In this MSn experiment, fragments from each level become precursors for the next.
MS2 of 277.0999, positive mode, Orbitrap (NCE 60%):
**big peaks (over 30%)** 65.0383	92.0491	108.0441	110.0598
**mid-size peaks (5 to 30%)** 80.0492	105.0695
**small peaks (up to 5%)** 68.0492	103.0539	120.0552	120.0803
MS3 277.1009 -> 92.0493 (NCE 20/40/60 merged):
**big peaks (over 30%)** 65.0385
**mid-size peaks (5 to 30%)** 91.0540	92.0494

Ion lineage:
C14H17N2O2S+ -(C8H11NO2S)-> C6H6N+
1. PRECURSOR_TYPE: [M+H]+
2. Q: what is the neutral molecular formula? C14H16N2O2S
3. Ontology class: Benzenesulfonamides
4. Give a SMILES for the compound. Nc1ccc(S(=O)(=O)NCCc2ccccc2)cc1
